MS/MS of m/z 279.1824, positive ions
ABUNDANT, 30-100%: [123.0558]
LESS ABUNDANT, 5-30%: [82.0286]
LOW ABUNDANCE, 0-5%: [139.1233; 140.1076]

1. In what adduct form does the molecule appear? [M+H]+
2. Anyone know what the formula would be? C14H22N4O2
3. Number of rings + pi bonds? 6
4. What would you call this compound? 1,5-dimethyl-N-[2-(2-oxoazepan-1-yl)ethyl]-1H-pyrazole-4-carboxamide
5. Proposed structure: Cc1c(C(=O)NCCN2CCCCCC2=O)cnn1C
6. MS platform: Bruker timsTOF Pro 2
7. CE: 60 eV
8. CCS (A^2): 166.8
